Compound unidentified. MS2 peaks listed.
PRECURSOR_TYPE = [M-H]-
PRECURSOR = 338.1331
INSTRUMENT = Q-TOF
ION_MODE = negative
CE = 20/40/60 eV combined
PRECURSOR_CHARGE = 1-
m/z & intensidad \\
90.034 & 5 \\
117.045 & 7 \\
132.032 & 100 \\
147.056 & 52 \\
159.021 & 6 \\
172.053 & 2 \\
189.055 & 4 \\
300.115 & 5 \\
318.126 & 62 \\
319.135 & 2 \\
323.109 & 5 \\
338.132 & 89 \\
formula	C16H19F2N3O3
smiles	C1CC(O)(CNC(=O)c2cnn3cccc(OC)c23)CCC1(F)F
